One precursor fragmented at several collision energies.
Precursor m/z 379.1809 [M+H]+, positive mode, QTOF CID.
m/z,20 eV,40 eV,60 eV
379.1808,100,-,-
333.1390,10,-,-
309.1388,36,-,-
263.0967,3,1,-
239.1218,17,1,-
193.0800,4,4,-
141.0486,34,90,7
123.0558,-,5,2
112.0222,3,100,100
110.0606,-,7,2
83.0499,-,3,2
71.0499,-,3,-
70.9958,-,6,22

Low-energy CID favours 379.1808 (C18H27N4O3S+), whereas high-energy CID favours 112.0222 (C5H6NS+).
Annotate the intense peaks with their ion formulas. 333.1390 C16H21N4O2S+, 309.1388 C14H21N4O2S+, 239.1218 C12H19N2OS+, 141.0486 C6H9N2S+, 112.0222 C5H6NS+
Which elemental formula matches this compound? C18H26N4O3S
Compound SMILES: CCOC1(c2nc(C3CCCO3)no2)CCN(Cc2csc(C)n2)CC1
